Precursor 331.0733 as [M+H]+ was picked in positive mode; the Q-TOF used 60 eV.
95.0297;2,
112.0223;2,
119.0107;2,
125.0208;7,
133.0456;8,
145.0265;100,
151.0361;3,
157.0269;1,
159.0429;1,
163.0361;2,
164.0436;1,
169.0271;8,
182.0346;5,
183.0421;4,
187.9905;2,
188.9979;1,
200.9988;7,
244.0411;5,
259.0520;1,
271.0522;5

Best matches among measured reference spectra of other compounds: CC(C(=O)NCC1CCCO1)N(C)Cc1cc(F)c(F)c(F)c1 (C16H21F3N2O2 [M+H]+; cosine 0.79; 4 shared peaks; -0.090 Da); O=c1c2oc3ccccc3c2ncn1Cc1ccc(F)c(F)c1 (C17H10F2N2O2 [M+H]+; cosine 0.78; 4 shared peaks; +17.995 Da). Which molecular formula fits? C14H13F3N2O2S. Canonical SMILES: COCC(=O)Nc1nc(C)c(Cc2ccc(F)c(F)c2F)s1.
